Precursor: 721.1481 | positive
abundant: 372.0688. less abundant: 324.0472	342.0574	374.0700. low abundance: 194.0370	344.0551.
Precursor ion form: [2M+Na]+
Which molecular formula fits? C17H16FNO4S
What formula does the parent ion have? C34H32F2N2NaO8S2+
Chemical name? [5-fluoro-3-(hydroxymethyl)-2-{[5-methyl-2-(thiophen-2-yl)-1,3-oxazol-4-yl]methoxy}phenyl]methanol
Annotation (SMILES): Cc1oc(-c2cccs2)nc1COc1c(CO)cc(F)cc1CO
Which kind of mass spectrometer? Bruker timsTOF Pro 2
Which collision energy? 40 eV
Collision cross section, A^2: 242.2
